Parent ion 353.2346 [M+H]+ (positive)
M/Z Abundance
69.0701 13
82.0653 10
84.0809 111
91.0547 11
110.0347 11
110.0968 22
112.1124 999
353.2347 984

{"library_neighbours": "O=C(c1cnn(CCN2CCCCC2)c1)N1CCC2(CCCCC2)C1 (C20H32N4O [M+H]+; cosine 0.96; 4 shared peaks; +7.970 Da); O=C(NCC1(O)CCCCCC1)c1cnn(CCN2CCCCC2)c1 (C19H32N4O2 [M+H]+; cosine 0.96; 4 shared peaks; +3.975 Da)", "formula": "C21H28N4O", "diagnostic_ions": "84.0809 = tetrahydropyridinium (piperidine type)", "groups": "amide, tertiary amine, benzene ring, piperidine, pyrazole", "smiles": "CCN1CCC(n2nccc2NC(=O)CC2CC2c2ccccc2)CC1", "instrument": "Bruker timsTOF Pro 2", "collision_energy": "stepped 20/40/60 eV", "ccs": "184.9"}
